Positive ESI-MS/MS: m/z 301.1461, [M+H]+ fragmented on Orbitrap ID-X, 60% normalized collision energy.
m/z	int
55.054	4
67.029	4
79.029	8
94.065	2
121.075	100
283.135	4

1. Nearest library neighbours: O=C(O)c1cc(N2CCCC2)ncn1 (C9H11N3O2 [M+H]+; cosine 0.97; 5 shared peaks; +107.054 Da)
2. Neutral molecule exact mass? 300.1386
3. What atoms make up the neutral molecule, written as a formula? C16H17FN4O
4. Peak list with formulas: 283.135 C16H16FN4+; 79.029 C4H3N2+; 55.054 C4H7+
5. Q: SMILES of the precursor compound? Cc1ccc(NC(=O)c2cc(N3CCCC3)ncn2)cc1F
6. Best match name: N-(3-fluoro-4-methylphenyl)-6-(pyrrolidin-1-yl)pyrimidine-4-carboxamide
